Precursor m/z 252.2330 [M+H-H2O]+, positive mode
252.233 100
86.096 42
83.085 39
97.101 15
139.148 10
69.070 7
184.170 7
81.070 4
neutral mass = 269.2355
candidate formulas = C16H31NO2 (+3.0 ppm)
formula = C16H31NO2
precursor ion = C16H30NO+
rdbe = 2
groups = amide; alcohol
smiles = CCCCC1CCC(C(=O)NCC(C)(O)CC)CC1
name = 4-butyl-N-(2-hydroxy-2-methylbutyl)cyclohexane-1-carboxamide
instrument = Bruker timsTOF Pro 2
collision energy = 20/40/60 eV combined
ccs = 168.2
